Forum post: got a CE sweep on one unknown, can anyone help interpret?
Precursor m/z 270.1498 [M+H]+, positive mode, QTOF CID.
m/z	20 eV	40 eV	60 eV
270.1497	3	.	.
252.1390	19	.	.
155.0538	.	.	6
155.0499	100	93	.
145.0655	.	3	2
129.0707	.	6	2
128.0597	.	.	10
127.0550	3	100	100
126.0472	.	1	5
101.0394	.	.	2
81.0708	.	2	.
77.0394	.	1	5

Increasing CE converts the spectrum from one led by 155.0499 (C11H7O+) to one led by 127.0550 (C10H7+).
Major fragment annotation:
252.1390 C17H18NO+; 155.0499 C11H7O+; 127.0550 C10H7+
Anyone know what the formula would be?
C17H19NO2
2D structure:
O=C(NCC1CCCC1O)c1ccc2ccccc2c1
